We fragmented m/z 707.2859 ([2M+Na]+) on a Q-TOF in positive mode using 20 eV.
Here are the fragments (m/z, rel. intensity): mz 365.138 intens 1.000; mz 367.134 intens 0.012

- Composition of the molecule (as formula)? C21H18N4O
- Fragmentation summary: 365.138 C21H18N4NaO+
